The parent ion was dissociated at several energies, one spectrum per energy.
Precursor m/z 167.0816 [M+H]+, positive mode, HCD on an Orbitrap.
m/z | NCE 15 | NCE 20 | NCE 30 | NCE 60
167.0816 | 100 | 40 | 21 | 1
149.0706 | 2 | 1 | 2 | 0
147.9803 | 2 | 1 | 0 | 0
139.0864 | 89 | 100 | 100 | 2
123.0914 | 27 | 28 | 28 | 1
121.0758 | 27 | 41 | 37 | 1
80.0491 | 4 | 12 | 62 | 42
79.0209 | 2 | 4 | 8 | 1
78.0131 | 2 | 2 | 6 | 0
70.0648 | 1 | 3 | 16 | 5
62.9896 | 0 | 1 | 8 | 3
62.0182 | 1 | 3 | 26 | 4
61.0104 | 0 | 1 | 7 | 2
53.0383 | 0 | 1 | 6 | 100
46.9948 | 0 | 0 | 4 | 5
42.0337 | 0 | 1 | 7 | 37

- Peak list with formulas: 139.0864 C7H11N2O+, 123.0914 C7H11N2+, 121.0758 C7H9N2+
- State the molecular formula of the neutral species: C8H10N2O2
- Predicted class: Organoheterocyclic compounds > Diazines
- Structure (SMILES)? OC(=O)c1nc(C)c(C)nc1C
